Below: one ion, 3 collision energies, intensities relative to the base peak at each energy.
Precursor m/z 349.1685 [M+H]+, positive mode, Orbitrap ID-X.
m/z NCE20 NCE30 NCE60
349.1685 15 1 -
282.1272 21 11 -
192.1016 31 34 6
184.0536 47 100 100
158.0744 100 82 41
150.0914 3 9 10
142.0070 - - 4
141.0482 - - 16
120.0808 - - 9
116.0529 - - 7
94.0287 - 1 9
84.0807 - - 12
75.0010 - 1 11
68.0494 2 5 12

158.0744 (C6H12N3S+) dominates at low energy and 184.0536 (C7H10N3OS+) at high energy.
Q: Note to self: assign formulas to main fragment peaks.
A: 282.1272 C13H20N3O2S+, 192.1016 C11H14NO2+, 184.0536 C7H10N3OS+, 158.0744 C6H12N3S+, 150.0914 C9H12NO+, 141.0482 C6H9N2S+, 68.0494 C4H6N+
Q: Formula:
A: C17H24N4O2S
Q: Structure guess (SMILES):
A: n1(C2(CC(=O)Nc3nnc(CC(C)C)s3)CCOCC2)cccc1
Q: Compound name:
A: EiM08-38804
